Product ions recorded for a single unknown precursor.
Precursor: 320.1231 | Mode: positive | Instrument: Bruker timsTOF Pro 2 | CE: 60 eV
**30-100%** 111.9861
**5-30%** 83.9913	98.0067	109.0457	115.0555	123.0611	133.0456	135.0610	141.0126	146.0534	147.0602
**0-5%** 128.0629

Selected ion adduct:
[M+H]+
Formula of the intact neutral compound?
C16H18FN3OS
Annotated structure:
CC1CCN(C(=O)c2csc(CN)n2)C1c1cccc(F)c1
